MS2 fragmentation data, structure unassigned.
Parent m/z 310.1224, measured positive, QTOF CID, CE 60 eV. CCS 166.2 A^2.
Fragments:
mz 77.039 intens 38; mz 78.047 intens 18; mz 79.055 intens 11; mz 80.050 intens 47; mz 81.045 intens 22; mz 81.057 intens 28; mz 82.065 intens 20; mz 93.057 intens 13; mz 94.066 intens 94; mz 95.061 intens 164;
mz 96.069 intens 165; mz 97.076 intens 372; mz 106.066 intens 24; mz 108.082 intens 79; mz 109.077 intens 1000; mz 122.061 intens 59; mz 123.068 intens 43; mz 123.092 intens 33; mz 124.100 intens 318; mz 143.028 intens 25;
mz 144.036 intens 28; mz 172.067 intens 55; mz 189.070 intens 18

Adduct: [M+H]+
Neutral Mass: 309.1147
Precursor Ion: C14H20N3O3S+
Fragments: 124.100 C7H12N2+, 109.077 C6H9N2+, 97.076 C5H9N2+
Diagnostic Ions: 77.039 = phenyl
Formula: C14H19N3O3S
Rdbe: 7
Groups: phenol, aniline nitrogen, sulfonamide, benzene ring, pyrazole
Smiles: Cc1nn(CC)c(C)c1S(=O)(=O)Nc1c(C)cccc1O
